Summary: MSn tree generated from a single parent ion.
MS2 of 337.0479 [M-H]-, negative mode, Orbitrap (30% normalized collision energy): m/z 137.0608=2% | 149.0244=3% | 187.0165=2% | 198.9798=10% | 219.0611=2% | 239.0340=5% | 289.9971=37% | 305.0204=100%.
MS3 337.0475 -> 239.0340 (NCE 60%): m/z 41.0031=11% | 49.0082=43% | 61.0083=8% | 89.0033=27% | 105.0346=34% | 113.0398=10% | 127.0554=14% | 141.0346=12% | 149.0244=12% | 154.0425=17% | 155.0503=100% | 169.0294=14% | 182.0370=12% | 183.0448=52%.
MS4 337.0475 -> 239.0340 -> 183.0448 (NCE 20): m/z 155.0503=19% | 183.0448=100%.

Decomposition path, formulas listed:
C16H14ClO6- -(C2H7ClO2)-> C14H7O4- -(C2O2)-> C12H7O2-
1. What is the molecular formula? C16H15ClO6
2. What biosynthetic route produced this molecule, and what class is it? Polyketides / Phloroglucinols
3. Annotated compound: Griseophenone B
4. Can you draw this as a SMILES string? COc1cc(O)c(C(=O)c2c(C)cc(O)cc2OC)c(O)c1Cl
5. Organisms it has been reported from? Penicillium concentricum, Penicillium canescens
